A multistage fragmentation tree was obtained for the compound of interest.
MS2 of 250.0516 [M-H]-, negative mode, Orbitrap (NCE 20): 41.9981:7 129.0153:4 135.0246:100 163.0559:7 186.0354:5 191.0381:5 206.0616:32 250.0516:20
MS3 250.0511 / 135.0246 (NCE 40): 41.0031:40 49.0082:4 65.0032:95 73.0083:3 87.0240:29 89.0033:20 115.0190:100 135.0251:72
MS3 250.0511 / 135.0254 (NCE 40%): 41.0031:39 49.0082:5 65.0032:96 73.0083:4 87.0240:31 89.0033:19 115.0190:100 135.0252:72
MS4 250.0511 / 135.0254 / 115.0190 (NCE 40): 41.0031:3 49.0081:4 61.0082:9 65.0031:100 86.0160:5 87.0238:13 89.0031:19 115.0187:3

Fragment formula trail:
C12H9FNO4-, minus C4H5NO3 gives C8H4FO-, minus FH gives C8H3O-
1. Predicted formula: C12H10FNO4
2. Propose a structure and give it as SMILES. CC(NC(=O)c1cc2cc(F)ccc2o1)C(=O)O
